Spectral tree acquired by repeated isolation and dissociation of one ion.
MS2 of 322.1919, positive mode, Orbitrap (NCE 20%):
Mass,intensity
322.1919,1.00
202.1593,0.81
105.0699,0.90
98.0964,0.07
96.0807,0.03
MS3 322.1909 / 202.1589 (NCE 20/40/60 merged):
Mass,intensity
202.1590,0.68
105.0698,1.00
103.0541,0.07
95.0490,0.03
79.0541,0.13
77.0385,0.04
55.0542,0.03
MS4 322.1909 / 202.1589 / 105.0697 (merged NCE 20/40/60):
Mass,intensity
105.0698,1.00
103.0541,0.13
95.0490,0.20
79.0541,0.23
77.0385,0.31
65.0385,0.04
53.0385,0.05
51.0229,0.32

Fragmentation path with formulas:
C20H24N3O+, minus C6H4N2O gives C14H20N+, minus C6H11N gives C8H9+
Q: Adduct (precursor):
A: [M+H]+
Q: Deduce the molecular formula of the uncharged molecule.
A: C20H23N3O
Q: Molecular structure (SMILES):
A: Cc1ccccc1CN1CCCC(COc2cc(C#N)ccn2)C1
